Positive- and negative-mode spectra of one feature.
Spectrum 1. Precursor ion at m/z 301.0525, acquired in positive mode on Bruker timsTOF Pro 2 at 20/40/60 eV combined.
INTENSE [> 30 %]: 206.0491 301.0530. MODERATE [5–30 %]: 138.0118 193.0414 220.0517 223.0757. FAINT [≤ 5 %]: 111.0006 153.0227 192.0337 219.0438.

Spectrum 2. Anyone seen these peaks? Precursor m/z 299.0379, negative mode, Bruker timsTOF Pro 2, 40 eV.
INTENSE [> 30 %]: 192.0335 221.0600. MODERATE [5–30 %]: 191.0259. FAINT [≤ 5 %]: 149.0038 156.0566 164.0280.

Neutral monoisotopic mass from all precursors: 300.0452 from 301.0525 as [M+H]+, 300.0452 from 299.0379 as [M-H]-.
1. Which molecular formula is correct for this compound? C11H13ClN4O2S
2. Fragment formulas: from the [M-H]- precursor, 221.0600 C10H10ClN4-; 192.0335 C9H7ClN3-
3. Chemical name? N-{2-[3-(4-chlorophenyl)-1H-1,2,4-triazol-5-yl]ethyl}methanesulfonamide
4. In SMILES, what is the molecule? CS(=O)(=O)NCCc1nc(-c2ccc(Cl)cc2)n[nH]1
